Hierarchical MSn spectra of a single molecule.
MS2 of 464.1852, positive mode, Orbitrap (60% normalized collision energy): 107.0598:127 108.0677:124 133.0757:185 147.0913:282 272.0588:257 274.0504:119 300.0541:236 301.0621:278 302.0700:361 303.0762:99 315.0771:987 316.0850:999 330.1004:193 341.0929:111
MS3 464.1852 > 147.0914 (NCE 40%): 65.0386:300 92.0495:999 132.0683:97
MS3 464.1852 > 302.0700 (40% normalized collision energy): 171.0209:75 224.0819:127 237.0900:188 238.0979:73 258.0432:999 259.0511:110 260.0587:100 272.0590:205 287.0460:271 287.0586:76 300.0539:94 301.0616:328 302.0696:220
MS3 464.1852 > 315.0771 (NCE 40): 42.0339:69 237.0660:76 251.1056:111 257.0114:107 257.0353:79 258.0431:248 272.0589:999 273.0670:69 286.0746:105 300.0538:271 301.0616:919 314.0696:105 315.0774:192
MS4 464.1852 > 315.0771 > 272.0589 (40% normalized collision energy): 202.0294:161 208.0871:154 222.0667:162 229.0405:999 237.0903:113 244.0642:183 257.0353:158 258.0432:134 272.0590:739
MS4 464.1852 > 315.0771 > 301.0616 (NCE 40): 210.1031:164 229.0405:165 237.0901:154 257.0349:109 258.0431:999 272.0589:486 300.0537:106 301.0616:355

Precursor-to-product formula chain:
C25H27ClN5O2+ -(C16H16ClN3O2)-> C9H11N2+
C25H27ClN5O2+ -(C10H14N2)-> C15H13ClN3O2+
C25H27ClN5O2+ -(C9H13N2)-> C16H14ClN3O2+ -(C2H3O)-> C14H11ClN3O+
C25H27ClN5O2+ -(C9H13N2)-> C16H14ClN3O2+ -(CH2)-> C15H12ClN3O2+
1. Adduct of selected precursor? [M+H]+
2. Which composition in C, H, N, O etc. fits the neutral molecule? C25H26ClN5O2
3. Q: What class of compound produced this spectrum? Azoles / Imidazoles
4. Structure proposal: COc1cc(OC)c(-c2cn3ccc(N4CCC(NCc5ccncc5)C4)cc3n2)cc1Cl
